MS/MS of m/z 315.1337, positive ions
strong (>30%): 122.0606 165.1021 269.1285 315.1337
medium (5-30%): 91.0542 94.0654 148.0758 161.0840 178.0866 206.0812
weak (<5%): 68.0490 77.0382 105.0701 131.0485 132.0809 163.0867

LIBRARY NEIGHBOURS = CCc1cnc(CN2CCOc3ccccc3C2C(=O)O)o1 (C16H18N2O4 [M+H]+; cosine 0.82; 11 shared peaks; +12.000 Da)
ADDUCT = [M+H]+
CANDIDATE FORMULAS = C17H18N2O4 (-0.7 ppm), C12H19ClN6O2 (+2.0 ppm), C11H24Cl2N4O2 (-3.8 ppm), C8H17F3N8S (+4.9 ppm), C8H23N6O3PS (-8.2 ppm); 50 CHNOPSFCl formulas within 10 ppm
FORMULA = C17H18N2O4
PRECURSOR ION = C17H19N2O4+
DIAGNOSTIC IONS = 91.0542 = benzyl/tropylium
RDBE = 10
SMILES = O=C(O)C1c2ccccc2OCCN1Cc1cc(C2CC2)no1
INSTRUMENT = Bruker timsTOF Pro 2
COLLISION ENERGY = stepped 20/40/60 eV
CCS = 172.7
